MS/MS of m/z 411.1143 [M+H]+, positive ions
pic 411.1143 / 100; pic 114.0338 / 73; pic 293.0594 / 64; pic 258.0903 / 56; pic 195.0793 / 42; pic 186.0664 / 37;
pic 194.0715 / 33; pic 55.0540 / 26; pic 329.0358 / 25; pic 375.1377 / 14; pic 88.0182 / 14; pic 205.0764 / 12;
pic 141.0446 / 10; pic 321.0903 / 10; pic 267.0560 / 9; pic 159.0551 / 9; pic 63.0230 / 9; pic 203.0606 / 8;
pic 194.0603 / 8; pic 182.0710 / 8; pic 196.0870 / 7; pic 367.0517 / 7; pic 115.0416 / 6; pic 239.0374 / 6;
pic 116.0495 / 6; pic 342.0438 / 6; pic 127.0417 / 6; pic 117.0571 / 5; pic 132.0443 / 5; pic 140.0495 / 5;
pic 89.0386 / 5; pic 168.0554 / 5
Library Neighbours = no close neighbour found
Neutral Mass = 410.1065
Formula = C22H20Cl2N4
Fragments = 293.0594 C16H10ClN4+, 258.0903 C16H10N4+, 195.0793 C12H9N3+
Class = Organoheterocyclic compounds > Quinolines and derivatives > Imidazoquinolines
Smiles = Clc1ccc(Nc2nc3ccccc3c3nc(C4CCCCC4)[nH]c23)cc1Cl
Instrument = Orbitrap ID-X, MSn scans merged into one pseudo-MS2
Collision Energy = stepped or merged NCE 20/40/60/75
